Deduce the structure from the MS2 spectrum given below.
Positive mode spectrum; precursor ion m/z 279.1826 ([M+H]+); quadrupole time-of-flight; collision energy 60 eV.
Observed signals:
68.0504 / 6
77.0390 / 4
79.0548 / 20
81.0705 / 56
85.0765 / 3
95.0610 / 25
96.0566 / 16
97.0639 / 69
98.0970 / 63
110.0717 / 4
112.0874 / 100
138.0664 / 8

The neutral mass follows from [M+H]+ as 279.1826 - 1.0073 = 278.1753 Da.
9 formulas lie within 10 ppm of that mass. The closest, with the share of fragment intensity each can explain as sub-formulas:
C11H23FN4O3 -0.3 ppm, 96%
C14H22N4O2 +3.8 ppm, 100%
C9H20F2N8 -9.3 ppm, 97%
C14H22N4O2 (+3.8 ppm, RDBE 6) gives the best fit to the product ions.
Main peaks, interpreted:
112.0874 C5H10N3+, loss of C9H13NO2
98.0970 C6H12N+, loss of C8H11N3O2
97.0639 C6H9O+, loss of C8H14N4O
95.0610 C5H7N2+, loss of C9H16N2O2
81.0705 C6H9+, loss of C8H14N4O2
Result: 2-cyclopentyl-N-(1,3-dimethyl-1H-pyrazol-5-yl)-2-acetamidoacetamide | C14H22N4O2 | CC(=O)NC(C(=O)Nc1cc(C)nn1C)C1CCCC1
